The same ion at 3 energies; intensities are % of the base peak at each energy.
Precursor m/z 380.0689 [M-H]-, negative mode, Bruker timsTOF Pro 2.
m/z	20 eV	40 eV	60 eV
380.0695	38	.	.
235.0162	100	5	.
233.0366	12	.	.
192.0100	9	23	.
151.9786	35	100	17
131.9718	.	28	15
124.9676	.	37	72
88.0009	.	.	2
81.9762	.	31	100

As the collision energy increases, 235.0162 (C8H6F3N2OS-) gives way to 81.9762 (C3NS-) as the dominant ion.
Formula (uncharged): C17H14F3N3O2S. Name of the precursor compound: 3-phenyl-N-{1-[4-(trifluoromethyl)-1,3-thiazol-2-yl]propyl}-1,2-oxazole-5-carboxamide. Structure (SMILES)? CCC(NC(=O)c1cc(-c2ccccc2)no1)c1nc(C(F)(F)F)cs1.
